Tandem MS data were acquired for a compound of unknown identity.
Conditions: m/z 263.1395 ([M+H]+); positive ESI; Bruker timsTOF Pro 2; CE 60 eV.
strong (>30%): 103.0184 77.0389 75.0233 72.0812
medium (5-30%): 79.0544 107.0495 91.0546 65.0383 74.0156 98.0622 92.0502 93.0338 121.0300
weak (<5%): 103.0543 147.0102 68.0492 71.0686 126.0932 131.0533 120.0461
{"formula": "C14H18N2O3", "smiles": "CN(C(=O)CCOc1ccc(C(N)=O)cc1)C1CC1"}
